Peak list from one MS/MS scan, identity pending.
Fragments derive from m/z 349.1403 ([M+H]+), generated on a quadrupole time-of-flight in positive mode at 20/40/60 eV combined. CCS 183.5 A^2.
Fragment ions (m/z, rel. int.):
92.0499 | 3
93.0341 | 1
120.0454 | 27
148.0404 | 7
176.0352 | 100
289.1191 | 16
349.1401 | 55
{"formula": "C17H20N2O6", "smiles": "COC(=O)C(O)C1CCN(C(=O)c2cccc3c2oc(=O)n3C)CC1"}
